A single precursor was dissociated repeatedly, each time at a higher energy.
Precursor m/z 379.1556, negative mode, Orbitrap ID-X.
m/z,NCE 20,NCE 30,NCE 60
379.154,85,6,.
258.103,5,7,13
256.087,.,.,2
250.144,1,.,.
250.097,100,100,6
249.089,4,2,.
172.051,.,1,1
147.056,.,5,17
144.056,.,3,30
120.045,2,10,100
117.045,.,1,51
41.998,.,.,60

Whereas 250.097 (C15H12N3O-) is the most intense fragment under gentle conditions, 120.045 (C7H6NO-) prevails under harsh ones.
1. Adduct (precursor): [M-H]-
2. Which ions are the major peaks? 258.103 C17H12N3-; 250.097 C15H12N3O-; 144.056 C8H6N3-; 120.045 C7H6NO-; 117.045 C7H5N2-; 41.998 CNO-
3. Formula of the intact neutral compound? C24H20N4O
4. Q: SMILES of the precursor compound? O=C(NC(Cc1c[nH]c2ccccc12)c1nc2ccccc2[nH]1)c1ccccc1
